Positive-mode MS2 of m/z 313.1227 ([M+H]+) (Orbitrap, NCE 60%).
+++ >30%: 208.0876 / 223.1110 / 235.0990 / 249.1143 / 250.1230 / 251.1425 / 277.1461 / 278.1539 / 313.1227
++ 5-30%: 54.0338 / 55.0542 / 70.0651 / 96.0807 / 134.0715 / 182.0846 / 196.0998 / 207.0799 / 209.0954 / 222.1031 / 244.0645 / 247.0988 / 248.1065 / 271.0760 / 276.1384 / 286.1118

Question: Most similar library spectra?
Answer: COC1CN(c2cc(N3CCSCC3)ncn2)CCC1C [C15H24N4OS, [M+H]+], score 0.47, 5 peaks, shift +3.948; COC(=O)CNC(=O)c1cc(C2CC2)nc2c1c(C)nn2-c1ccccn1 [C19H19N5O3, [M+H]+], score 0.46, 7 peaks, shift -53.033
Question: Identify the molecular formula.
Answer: C17H17ClN4
Question: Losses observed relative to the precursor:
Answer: Cl (a chlorine radical) to 278.1539; ClH (hydrogen chloride) to 277.1461
Question: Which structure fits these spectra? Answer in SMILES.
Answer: Cc1cc(N2CCCC2)n2ncc(-c3ccccc3Cl)c2n1
